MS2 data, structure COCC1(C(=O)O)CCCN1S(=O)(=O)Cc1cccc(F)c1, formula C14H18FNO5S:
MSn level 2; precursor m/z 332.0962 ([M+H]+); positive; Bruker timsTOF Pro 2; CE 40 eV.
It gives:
84.0822 (726), 109.0450 (777), 121.0642 (212), 130.0759 (164), 131.0590 (176), 133.0652 (563), 135.0612 (999), 143.0593 (204), 153.0925 (209), 160.0933 (294), 175.0407 (286), 190.0662 (190), 208.0318 (675), 251.0832 (608)
